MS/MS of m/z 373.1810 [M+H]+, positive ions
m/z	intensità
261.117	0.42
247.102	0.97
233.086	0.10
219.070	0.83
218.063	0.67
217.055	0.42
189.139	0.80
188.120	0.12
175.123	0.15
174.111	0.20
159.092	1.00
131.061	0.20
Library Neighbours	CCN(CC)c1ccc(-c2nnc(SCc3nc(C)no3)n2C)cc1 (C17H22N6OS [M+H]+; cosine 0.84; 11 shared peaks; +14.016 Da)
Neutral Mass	372.1732
Formula	C18H24N6OS
Fragments	261.117 C13H17N4S+; 247.102 C12H15N4S+; 233.086 C11H13N4S+
Groups	aniline nitrogen; thioether; benzene ring
Smiles	CCc1nc(CSc2nnc(-c3ccc(N(CC)CC)cc3)n2C)no1
Instrument	Bruker timsTOF Pro 2
Collision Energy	60 eV
Ccs	196.5
